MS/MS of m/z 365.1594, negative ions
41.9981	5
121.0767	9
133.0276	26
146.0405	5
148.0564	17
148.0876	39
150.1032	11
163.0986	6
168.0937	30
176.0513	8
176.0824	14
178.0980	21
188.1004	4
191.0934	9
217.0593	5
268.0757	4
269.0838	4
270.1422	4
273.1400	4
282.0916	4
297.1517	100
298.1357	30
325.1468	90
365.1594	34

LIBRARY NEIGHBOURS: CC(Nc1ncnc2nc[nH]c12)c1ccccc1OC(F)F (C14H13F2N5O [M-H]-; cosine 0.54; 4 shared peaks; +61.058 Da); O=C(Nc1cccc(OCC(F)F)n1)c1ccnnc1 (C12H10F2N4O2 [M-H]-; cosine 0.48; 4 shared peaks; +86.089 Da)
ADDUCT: [M-H]-
CANDIDATE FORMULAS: C18H21F3N4O (-0.2 ppm), C15H28ClFN4OS (+2.8 ppm), C19H26O7 (-3.2 ppm); 32 CHNOPSFCl formulas within 5 ppm
FORMULA: C18H21F3N4O
SMILES: CC(C)Cn1ncc(NC(=O)N2CCc3cc(F)ccc3C2)c1C(F)F
INSTRUMENT: Orbitrap ID-X
COLLISION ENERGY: 30% (normalized)
